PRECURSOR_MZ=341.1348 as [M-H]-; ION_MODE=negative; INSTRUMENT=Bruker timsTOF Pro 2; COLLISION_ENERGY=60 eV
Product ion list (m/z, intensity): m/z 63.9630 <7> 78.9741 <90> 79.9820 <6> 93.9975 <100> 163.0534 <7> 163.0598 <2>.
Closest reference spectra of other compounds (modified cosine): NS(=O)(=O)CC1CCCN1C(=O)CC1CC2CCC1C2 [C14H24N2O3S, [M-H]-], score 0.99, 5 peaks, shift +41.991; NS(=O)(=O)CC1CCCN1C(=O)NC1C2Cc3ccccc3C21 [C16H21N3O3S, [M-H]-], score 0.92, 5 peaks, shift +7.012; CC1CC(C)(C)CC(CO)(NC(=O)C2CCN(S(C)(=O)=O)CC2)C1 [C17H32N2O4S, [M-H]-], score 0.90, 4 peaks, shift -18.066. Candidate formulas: C16H23FN2O3S (+2.1 ppm), C15H25ClF2O4 (+3.3 ppm), C14H31O3PS2 (-9.2 ppm); 66 CHNOPSFCl formulas within 10 ppm. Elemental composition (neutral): C16H23FN2O3S. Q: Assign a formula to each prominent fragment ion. 93.9975 CH4NO2S-; 79.9820 H2NO2S-; 78.9741 HNO2S-; 63.9630 O2S-. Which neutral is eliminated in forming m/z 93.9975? C15H18FNO. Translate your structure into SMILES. CC(CC(=O)N1CCCC1CS(N)(=O)=O)Cc1cccc(F)c1.
